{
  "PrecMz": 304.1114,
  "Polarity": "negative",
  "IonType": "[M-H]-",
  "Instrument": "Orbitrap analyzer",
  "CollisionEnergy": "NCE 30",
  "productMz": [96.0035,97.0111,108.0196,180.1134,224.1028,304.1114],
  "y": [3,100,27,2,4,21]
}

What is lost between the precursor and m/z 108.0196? C11H16OS. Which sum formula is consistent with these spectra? C15H19N3O2S. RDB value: 8. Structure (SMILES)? O=C(Cc1cccs1)Nc1cnn(CC2CCOCC2)c1.
